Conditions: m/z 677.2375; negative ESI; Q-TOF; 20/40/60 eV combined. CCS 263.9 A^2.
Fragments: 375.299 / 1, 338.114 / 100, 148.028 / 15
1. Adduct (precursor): [2M-H]-
2. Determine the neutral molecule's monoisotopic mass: 339.1219
3. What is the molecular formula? C18H17N3O4
4. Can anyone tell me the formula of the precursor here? C36H33N6O8-
5. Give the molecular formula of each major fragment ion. 338.114 C18H16N3O4-
6. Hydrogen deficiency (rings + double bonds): 12
